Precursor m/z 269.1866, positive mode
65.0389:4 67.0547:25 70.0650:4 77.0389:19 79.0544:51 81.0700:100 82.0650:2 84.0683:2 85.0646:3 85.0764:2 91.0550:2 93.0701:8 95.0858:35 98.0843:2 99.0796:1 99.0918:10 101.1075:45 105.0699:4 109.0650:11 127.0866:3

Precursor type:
[M+H]+
Monoisotopic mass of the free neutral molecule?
268.1787
Formula:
C14H24N2O3
Key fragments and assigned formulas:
109.0650 C7H9O+; 101.1075 C5H13N2+; 99.0918 C5H11N2+; 95.0858 C7H11+; 93.0701 C7H9+; 81.0700 C6H9+; 79.0544 C6H7+; 67.0547 C5H7+
Identify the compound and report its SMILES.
CN1CCN(C(=O)CC2(CC(=O)O)CCCC2)CC1
Instrument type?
Bruker timsTOF Pro 2
Collision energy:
60 eV
Collision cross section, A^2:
160.1
